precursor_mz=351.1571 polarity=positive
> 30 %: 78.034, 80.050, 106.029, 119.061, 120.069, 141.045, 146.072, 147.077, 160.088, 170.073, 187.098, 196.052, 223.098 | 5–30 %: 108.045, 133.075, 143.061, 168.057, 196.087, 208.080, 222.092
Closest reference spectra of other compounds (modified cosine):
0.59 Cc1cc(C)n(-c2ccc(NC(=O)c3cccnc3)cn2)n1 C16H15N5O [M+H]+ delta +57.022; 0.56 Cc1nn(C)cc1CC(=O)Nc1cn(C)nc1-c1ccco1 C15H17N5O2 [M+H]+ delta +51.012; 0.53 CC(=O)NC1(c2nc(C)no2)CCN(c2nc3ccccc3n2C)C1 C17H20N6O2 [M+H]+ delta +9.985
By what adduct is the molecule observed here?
[M+H]+
What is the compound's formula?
C18H18N6O2
Sum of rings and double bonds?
13
Suggested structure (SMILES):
CNC(=O)c1ccc(C(=O)Nc2ccc(-n3nc(C)cc3C)nc2)cn1
Which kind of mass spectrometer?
Bruker timsTOF Pro 2
Collision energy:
60 eV
CCS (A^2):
194.6
